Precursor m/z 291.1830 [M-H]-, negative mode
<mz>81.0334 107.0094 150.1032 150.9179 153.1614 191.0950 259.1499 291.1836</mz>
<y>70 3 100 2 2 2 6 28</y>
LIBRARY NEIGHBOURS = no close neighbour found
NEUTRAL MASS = 292.1899
FORMULA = C15H24N4O2
RDBE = 6
SMILES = COCC1(NC(=O)Nc2cnn(C(C)C3CC3)c2)CCC1
NAME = 1-[1-(1-cyclopropylethyl)-1H-pyrazol-4-yl]-3-[1-(methoxymethyl)cyclobutyl]urea
INSTRUMENT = Bruker timsTOF Pro 2
COLLISION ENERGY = 20/40/60 eV combined
CCS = 180.1
